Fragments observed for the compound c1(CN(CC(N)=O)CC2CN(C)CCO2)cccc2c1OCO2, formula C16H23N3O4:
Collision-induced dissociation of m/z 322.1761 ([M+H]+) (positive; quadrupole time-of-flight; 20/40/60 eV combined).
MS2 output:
77.039 Th / 0.188 C6H5+;
79.054 Th / 0.077 C6H7+;
100.076 Th / 0.032 C5H10NO+;
105.034 Th / 0.078 C7H5O+;
114.092 Th / 0.024 C6H12NO+;
135.045 Th / 1.000 C8H7O2+;
178.087 Th / 0.052 C10H12NO2+;
322.177 Th / 0.470 C16H24N3O4+
Collision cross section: 166.8
